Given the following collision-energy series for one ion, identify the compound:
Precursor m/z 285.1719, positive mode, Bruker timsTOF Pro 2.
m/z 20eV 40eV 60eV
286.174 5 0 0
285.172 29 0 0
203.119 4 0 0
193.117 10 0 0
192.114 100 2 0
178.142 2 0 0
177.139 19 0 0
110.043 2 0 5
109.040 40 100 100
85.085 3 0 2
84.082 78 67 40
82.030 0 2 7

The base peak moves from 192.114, C10H14N3O+, at the lowest energy to 109.040, C5H5N2O+, at the highest.
{"adduct": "[M+H]+", "formula": "C16H20N4O", "smiles": "Cc1[nH]ncc1C(=O)N1CCCC(Nc2ccccc2)C1"}
